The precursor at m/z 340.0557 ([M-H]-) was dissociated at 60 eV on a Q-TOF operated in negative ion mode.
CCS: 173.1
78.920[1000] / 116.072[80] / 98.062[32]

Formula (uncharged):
C15H20BrNO3
Key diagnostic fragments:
78.920 = bromide
Proposed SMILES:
Cc1cc(CCC(=O)NC(C)CCC(=O)O)ccc1Br
Known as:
4-[3-(4-bromo-3-methylphenyl)propanamido]pentanoic acid
